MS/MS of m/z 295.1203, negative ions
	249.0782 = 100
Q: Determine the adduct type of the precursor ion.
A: [M-H]-
Q: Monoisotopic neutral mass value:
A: 296.1273
Q: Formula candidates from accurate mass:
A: C16H16N4O2 (+0.8 ppm), C12H21FO7 (+1.5 ppm), C10H21ClN4O4 (+8.3 ppm); 30 CHNOPSFCl formulas within 10 ppm
Q: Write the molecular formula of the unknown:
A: C16H16N4O2
Q: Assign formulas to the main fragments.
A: 249.0782 C14H9N4O-
Q: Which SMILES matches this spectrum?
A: CCOC(=O)Nc1c(-c2ccc(C)cc2)nc2ncccn12
Q: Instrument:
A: Bruker timsTOF Pro 2
Q: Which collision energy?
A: 20 eV
Q: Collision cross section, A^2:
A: 173.2
